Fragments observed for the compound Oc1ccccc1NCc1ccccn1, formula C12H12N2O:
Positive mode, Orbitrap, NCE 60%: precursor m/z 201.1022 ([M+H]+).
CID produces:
[65.0383,12] [C5H5+]
[66.0461,3] [C5H6+]
[80.0491,15] [C5H6N+]
[81.0570,3] [C5H7N+]
[92.0491,7] [C6H6N+]
[93.0569,56] [C6H7N+]
[94.0648,4] [C6H8N+]
[108.0441,3] [C6H6NO+]
[109.0518,100] [C6H7NO+]
[110.0597,14] [C6H8NO+]
